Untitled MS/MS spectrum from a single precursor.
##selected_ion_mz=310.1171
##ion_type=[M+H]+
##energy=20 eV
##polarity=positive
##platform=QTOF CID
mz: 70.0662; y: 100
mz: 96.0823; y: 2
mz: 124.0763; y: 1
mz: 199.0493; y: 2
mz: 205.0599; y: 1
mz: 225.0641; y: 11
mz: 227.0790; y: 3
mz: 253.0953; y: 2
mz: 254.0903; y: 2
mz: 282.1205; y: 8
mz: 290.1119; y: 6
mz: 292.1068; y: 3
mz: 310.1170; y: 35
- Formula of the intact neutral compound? C15H14F3N3O
- Structure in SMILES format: N#Cc1ccc(NC2CCN(C3CC3)C2=O)cc1C(F)(F)F
- Putative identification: 4-[(1-cyclopropyl-2-oxopyrrolidin-3-yl)amino]-2-(trifluoromethyl)benzonitrile
